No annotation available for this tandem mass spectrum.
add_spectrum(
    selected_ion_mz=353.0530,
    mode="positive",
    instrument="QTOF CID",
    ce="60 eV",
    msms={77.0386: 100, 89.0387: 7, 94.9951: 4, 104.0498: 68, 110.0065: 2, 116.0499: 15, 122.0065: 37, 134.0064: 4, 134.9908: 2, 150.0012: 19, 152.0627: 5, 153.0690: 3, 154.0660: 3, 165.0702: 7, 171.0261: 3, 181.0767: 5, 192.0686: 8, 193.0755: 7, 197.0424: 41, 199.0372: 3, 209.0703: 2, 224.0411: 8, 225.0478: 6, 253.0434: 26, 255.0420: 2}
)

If [M+H]+ is correct, the neutral compound is 353.0530 - 1.0073 = 352.0457 Da.
With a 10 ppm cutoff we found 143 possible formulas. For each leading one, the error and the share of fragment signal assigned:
C9H14ClFN8S2 +0.5 ppm, 100%
C11H11F3N4O4S +1.2 ppm, 100%
C17H12N4OS2 +1.3 ppm, 100%
C14H13FN4O2S2 -1.9 ppm, 100%
C10H10F2N4O8 -2.7 ppm, 100%
Fragment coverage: C17H12N4OS2 equals C10H10F2N4O8. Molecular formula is C17H12N4OS2 (+1.3 ppm, RDBE 14).
Product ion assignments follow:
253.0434 C14H9N2OS+, loss of C3H4N2S
225.0478 C13H9N2S+, loss of C4H4N2OS
224.0411 C13H8N2S+, loss of C4H5N2OS
134.0064 C7H4NS+, loss of C10H9N3OS
77.0386 C6H5+, loss of C11H8N4OS2; phenyl
Fragment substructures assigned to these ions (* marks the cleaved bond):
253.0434 *C(=O)c1cn(-c2ccccc2)nc1-c1cccs1
225.0478 *c1cn(-c2ccccc2)nc1-c1cccs1
224.0411 *c1cn(-c2ccccc2)nc1-c1cccs1
77.0386 *c1ccccc1
Assigned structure O=C(Nc1nccs1)c1cn(-c2ccccc2)nc1-c1cccs1; molecular formula C17H12N4OS2.
